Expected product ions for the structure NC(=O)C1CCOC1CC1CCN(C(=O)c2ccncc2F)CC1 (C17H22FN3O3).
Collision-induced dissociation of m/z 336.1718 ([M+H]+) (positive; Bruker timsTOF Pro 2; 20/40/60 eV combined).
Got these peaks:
abundant: 336.172 [C17H23FN3O3+] 319.146 [C17H20FN2O3+] 124.020 [C6H3FNO+] 98.040 [C5H5FN+] | less abundant: 96.025 [C5H3FN+] 251.120 [C13H16FN2O2+] 93.071 91.055 [C7H7+] 205.077 [C11H10FN2O+] 105.070 [C8H9+] 318.161 [C17H21FN3O2+] 69.034 [C4H5O+] 77.039 [C6H5+]
